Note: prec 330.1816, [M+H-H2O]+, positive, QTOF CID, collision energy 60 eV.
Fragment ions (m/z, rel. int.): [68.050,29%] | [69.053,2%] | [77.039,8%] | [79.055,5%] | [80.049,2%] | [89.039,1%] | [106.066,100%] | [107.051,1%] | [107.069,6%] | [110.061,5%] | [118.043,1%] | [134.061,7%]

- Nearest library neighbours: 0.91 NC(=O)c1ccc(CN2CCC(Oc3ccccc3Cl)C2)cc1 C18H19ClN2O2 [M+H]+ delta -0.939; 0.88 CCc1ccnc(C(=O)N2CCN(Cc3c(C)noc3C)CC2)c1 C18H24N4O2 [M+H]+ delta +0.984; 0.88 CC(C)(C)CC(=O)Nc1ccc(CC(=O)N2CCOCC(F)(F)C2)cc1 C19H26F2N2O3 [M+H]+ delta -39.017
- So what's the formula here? C18H25N3O4
- Which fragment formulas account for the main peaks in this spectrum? 106.066 C7H8N+, 77.039 C6H5+, 68.050 C4H6N+
- Can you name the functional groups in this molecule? amide; tertiary amine; pyridine; piperidine
- What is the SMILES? NC(=O)c1cc(OC2CCN(CC3CCC4(COC4)O3)CC2)ccn1
